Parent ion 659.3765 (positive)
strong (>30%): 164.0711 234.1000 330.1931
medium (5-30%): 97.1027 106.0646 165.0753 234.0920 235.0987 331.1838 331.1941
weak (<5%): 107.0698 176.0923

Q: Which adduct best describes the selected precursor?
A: [2M+H]+
Q: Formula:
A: C17H23N5O2
Q: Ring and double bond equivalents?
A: 9
Q: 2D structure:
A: CC1CCCCC1OCC(=O)Nc1ccc(Cc2nnn[nH]2)cc1
Q: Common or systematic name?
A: 2-[(2-methylcyclohexyl)oxy]-N-{4-[(1H-1,2,3,4-tetrazol-5-yl)methyl]phenyl}acetamide
Q: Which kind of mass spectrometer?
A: Bruker timsTOF Pro 2
Q: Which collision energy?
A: 20/40/60 eV combined
Q: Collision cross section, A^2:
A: 273.7
